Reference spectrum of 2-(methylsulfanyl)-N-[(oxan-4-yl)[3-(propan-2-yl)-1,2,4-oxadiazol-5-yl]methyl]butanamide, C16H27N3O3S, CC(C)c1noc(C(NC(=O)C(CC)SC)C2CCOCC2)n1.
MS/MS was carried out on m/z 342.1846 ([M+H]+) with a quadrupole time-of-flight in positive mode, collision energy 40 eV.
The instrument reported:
89.0425(1000) [C4H9S+];97.0655(340) [C6H9O+];114.0923(315) [C6H12NO+];91.0383(40);67.0548(28) [C5H7+];
61.0108(25) [C2H5S+];79.0545(24) [C6H7+];96.0815(22) [C6H10N+]
